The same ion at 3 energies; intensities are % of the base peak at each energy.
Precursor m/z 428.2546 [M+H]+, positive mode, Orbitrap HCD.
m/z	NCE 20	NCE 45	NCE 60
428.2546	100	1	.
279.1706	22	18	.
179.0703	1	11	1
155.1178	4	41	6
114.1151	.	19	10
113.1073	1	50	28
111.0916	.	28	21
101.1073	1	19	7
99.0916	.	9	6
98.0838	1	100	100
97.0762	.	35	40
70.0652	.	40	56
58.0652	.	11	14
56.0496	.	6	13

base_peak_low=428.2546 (C24H34N3O4+); base_peak_high=98.0838 (C5H10N2+)
Formula	C24H33N3O4
Smiles	COc1ccccc1OCC(O)CN1CCN(CC(=O)Nc2c(C)cccc2C)CC1
Name	ranolazine
